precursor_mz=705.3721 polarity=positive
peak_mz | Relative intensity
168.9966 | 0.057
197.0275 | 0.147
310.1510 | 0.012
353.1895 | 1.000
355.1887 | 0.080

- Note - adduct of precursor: [2M+H]+
- Which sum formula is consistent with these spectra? C18H28N2O3S
- State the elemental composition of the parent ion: C36H57N4O6S2+
- SMILES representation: CCS(=O)(=O)c1ccccc1C(=O)N1CCN(CCC(C)C)CC1
- Instrument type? Bruker timsTOF Pro 2
- CE: 20/40/60 eV combined
- Collision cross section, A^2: 277.3
